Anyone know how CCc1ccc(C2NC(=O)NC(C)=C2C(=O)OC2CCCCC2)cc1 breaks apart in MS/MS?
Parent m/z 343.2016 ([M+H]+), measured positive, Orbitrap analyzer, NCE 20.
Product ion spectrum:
strong (>30%): 343.202 [C20H27N2O3+] 218.118 [C13H16NO2+] 261.124 [C14H17N2O3+]
medium (5-30%): 201.091 [C13H13O2+] 200.107 [C13H14NO+] 300.196 [C19H26NO2+] 155.045 [C6H7N2O3+] 160.075 [C10H10NO+] 244.097 [C14H14NO3+]
weak (<5%): 134.096 [C9H12N+] 243.113 [C14H15N2O2+] 61.039 [CH5N2O+] 183.080 [C13H11O+] 135.080 [C9H11O+]
